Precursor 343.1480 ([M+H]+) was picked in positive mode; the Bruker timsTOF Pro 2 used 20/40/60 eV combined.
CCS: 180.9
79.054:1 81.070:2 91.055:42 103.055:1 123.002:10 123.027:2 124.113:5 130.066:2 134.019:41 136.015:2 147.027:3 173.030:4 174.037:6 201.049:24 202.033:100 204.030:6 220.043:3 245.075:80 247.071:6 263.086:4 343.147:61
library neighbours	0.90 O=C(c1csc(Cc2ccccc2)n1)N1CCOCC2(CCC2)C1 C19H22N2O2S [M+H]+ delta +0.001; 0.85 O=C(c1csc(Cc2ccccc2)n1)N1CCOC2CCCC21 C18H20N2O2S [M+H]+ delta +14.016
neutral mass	342.1402
candidate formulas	C19H22N2O2S (+1.5 ppm), C11H21ClF2N6O2 (+7.2 ppm), C16H23F5S (-9.8 ppm); 67 CHNOPSFCl formulas within 10 ppm
formula	C19H22N2O2S
fragments	245.075 C13H13N2OS+; 202.033 C11H8NOS+; 91.055 C7H7+
smiles	O=C(c1csc(Cc2ccccc2)n1)N1CCOC2CCCCC21
